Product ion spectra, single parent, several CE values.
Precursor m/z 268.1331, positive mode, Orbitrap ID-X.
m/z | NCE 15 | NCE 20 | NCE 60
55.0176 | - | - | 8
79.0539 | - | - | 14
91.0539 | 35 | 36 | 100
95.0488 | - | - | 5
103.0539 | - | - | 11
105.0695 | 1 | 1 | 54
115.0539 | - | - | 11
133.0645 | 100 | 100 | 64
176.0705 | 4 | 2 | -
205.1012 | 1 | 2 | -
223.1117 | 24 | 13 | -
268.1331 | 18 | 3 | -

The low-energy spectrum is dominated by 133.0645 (C9H9O+), the high-energy spectrum by 91.0539 (C7H7+).
{"adduct": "[M+H]+", "fragments": "223.1117 C16H15O+, 133.0645 C9H9O+, 115.0539 C9H7+, 105.0695 C8H9+, 103.0539 C8H7+, 91.0539 C7H7+, 79.0539 C6H7+", "formula": "C17H17NO2", "smiles": "O=C(NCc1ccccc1)C1OCCc2ccccc21"}
